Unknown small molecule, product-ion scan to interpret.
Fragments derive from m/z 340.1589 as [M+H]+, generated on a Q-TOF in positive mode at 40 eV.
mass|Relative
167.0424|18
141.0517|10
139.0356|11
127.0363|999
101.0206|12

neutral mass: 339.1507
precursor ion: C15H20F2N5O2+
fragments: 127.0363 C7H5F2+
formula: C15H19F2N5O2
rdbe: 8
groups: methoxy, benzene ring, morpholine, aryl fluoride
smiles: COCC1(C)CN(c2nnnn2Cc2ccc(F)c(F)c2)CCO1
